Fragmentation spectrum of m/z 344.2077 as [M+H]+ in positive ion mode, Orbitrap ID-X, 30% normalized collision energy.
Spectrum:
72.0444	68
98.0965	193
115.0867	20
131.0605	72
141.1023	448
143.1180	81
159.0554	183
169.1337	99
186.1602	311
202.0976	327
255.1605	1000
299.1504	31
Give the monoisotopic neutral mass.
343.2008
Which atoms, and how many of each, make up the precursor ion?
C18H26N5O2+
Peak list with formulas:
255.1605 C15H19N4+, 202.0976 C11H12N3O+, 141.1023 C7H13N2O+
Fragment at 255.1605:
C15H19N4+
Q: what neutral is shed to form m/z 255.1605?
C3H7NO2
What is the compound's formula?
C18H25N5O2
Sum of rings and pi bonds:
9
Please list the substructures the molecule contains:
amide, urea, benzene ring, piperazine, pyrazole
SMILES:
CN(C)C(=O)N1CCN(C(=O)Cc2[nH]nc3ccccc23)C(C)(C)C1
